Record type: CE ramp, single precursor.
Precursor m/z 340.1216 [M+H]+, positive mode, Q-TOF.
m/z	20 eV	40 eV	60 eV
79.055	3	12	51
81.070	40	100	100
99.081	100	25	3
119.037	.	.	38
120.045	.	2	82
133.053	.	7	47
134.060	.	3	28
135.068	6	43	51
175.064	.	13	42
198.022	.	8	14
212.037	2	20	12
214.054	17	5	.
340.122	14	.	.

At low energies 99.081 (C6H11O+) dominates the spectrum; 81.070 (C6H9+) does so at high energies.
- Major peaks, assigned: 214.054 C9H12NO3S+; 212.037 C9H10NO3S+; 198.022 C8H8NO3S+; 135.068 C8H9NO+; 134.060 C8H8NO+; 133.053 C8H7NO+; 120.045 C7H6NO+; 119.037 C7H5NO+
- What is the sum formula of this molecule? C16H21NO5S
- Identify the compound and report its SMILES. CC1(C)CCC(C(=O)N2CCOc3ccc(S(C)(=O)=O)cc32)O1
